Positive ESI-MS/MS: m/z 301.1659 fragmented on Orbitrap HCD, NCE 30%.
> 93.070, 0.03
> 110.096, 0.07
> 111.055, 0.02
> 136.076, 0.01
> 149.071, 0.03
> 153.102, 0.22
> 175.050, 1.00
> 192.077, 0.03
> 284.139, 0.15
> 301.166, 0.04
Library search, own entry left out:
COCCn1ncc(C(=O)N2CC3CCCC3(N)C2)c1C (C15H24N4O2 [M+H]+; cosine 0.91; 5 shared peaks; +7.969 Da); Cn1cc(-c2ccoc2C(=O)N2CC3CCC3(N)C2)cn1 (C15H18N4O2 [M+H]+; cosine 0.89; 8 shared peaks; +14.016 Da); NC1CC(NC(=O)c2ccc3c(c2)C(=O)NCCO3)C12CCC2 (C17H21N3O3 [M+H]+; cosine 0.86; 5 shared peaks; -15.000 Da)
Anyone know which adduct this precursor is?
[M+H]+
Formulas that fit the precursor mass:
C16H20N4O2 (0.0 ppm), C8H22ClFN8O (-1.0 ppm), C16H28OS2 (+1.6 ppm), C10H26Cl2N6 (-3.3 ppm), C13H21FN4O3 (-3.8 ppm); 13 CHNOPSFCl formulas within 5 ppm
Molecular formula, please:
C16H20N4O2
What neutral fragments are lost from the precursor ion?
H3N (ammonia) to 284.139
Tentative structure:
Cn1cc(-c2ccoc2C(=O)N2CC3CCCC3(N)C2)cn1
